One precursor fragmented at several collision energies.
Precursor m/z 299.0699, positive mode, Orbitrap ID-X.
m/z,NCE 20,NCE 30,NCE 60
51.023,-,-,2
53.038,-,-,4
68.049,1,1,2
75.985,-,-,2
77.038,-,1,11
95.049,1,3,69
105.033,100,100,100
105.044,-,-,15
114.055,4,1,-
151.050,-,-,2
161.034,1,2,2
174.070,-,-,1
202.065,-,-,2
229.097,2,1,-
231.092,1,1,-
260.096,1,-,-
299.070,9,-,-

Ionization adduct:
[M+H]+
Main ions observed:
105.033 C7H5O+, 77.038 C6H5+
What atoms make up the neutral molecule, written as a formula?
C12H14N2O5S
Structure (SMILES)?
O=C(O)CNS(=O)(=O)C1CN(C(=O)c2ccccc2)C1
